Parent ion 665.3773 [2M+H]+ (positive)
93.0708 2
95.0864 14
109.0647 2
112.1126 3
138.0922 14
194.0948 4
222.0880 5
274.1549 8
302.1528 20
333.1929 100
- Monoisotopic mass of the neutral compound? 332.1848
- Determine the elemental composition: C17H24N4O3
- Precursor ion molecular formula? C34H49N8O6+
- What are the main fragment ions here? 333.1929 C17H25N4O3+, 274.1549 C15H20N3O2+, 222.0880 C10H12N3O3+, 138.0922 C8H12NO+, 95.0864 C7H11+
- Proposed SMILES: CN1C(=O)COC(C(=O)N2CCC3(CCC3)C2)C1c1cnn(C)c1
- Instrument: Bruker timsTOF Pro 2
- Energy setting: 20/40/60 eV combined
- CCS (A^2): 267.4
